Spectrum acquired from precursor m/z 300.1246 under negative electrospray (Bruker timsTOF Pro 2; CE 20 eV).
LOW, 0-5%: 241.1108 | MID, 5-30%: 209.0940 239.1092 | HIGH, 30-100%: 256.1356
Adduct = [M-H]-
Formula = C17H19NO4
Smiles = COc1ccc(C(NC(=O)C2CC3C=CC2C3)C(=O)O)cc1
Name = 2-({bicyclo[2.2.1]hept-5-en-2-yl}formamido)-2-(4-methoxyphenyl)acetic acid
